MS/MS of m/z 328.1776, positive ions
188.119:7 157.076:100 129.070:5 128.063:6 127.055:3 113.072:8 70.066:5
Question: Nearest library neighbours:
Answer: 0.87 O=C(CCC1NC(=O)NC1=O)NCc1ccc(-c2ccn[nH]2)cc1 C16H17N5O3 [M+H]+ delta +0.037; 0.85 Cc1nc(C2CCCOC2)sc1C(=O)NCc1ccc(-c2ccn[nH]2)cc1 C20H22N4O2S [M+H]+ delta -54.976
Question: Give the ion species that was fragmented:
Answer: [M+H]+
Question: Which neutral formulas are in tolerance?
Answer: C11H27Cl2N7 (-0.5 ppm), C17H21N5O2 (+2.4 ppm), C12H22ClN9 (+5.1 ppm), C9H26ClN9S (-5.2 ppm); 31 CHNOPSFCl formulas within 10 ppm
Question: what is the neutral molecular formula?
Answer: C17H21N5O2
Question: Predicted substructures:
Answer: amide; urea; benzene ring; pyrrolidine; pyrazole
Question: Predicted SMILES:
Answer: CN(Cc1cc(-c2ccccc2)[nH]n1)C(=O)C1CCCN1C(N)=O
Question: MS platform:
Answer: Bruker timsTOF Pro 2
Question: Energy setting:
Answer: 40 eV
Question: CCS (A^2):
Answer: 177.4
